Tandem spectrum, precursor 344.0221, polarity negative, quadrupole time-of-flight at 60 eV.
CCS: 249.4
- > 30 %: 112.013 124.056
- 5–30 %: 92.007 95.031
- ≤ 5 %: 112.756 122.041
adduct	[M-H]-
precursor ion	C14H9F3NO4S-
formula	C14H10F3NO4S
rdbe	9
groups	carboxylic acid; aniline nitrogen; sulfonamide; benzene ring; aryl fluoride
smiles	c1(N(C)S(=O)(=O)c2cc(C(=O)O)c(F)cc2F)ccc(F)cc1
